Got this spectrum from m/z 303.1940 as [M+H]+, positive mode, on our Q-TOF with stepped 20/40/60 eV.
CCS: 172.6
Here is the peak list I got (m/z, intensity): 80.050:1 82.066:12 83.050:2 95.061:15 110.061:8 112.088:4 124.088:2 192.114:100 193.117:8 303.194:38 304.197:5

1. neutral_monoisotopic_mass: 302.1855
2. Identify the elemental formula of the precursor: C15H23N6O+
3. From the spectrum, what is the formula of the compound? C15H22N6O
4. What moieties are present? tertiary amine, pyrrolidine
5. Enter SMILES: CCc1nnc(CN2CCC(c3nc(C4CC4)no3)C2)n1C
